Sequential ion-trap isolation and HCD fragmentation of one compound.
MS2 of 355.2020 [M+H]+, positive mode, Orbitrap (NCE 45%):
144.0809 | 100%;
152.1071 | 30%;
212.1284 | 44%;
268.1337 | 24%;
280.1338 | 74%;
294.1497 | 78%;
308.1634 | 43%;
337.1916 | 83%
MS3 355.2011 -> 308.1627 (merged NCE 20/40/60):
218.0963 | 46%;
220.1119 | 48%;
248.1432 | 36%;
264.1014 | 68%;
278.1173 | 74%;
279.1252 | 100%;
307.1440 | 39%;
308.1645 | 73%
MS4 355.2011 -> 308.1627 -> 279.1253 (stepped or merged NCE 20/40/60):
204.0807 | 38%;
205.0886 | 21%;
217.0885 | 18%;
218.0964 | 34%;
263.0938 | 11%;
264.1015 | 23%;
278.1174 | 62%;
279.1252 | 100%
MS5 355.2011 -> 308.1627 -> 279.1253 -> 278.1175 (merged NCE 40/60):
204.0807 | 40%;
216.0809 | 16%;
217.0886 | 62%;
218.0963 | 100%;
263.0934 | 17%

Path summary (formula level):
C21H27N2O3+ -(CH5NO)-> C20H22NO2+ -(C2H5)-> C18H17NO2+ -(H)-> C18H16NO2+
formula: C21H26N2O3
class: Eburnan-type alkaloids
np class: Alkaloids; Tryptophan alkaloids; Aspidosperma-Iboga hybrid type (Vinca alkaloids)
name: vincamine
smiles: CCC12CCCN3CCc4c(n(c5ccccc45)C(O)(C(=O)OC)C1)C32
main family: Apocynaceae
